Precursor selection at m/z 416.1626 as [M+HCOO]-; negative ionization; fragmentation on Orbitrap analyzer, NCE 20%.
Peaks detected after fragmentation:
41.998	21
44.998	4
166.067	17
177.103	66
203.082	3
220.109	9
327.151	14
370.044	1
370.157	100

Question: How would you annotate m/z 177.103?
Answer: C10H13N2O-
Question: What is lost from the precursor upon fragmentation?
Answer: CH2O2 (formic acid from the adduct) to 370.157
Question: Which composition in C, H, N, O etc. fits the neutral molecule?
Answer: C20H22FN3O3
Question: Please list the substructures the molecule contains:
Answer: amide; urea; benzene ring; aryl fluoride
Question: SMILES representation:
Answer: C1Oc2ccc(F)cc2CC1NC(=O)Nc1cc(C)c(NC(C)=O)c(C)c1
Question: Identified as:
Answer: N-(4-{[(6-fluoro-3,4-dihydro-2H-1-benzopyran-3-yl)carbamoyl]amino}-2,6-dimethylphenyl)acetamide
